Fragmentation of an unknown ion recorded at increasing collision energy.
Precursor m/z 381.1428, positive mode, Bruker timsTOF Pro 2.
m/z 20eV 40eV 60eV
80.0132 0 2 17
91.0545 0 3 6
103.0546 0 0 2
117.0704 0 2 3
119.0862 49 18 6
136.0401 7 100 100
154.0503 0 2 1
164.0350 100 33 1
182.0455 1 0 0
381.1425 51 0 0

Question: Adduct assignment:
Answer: [M+H]+
Question: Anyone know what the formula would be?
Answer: C19H19F3N2O3
Question: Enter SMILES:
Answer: Cc1ccc(CCN(CC(F)(F)F)C(=O)c2ccc3c(n2)OCCO3)cc1
